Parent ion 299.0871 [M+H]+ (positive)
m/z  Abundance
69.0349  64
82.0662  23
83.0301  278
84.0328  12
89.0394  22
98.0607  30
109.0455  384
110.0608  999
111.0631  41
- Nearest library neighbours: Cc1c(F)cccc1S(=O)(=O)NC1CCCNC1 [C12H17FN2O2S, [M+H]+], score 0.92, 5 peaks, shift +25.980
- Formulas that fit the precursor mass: C9H14F3N4O2P (-2.8 ppm), C13H15FN2O3S (+3.6 ppm), C11H17F3N2S2 (+4.4 ppm); 55 CHNOPSFCl formulas within 10 ppm
- Formula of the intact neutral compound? C13H15FN2O3S
- Which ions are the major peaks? 109.0455 C7H6F+
- Hallmark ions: 109.0455 = fluorobenzyl
- Identify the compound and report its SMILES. Cc1cc(S(=O)(=O)NCc2nc(C)c(C)o2)ccc1F
- MS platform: Bruker timsTOF Pro 2
- Which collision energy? 60 eV
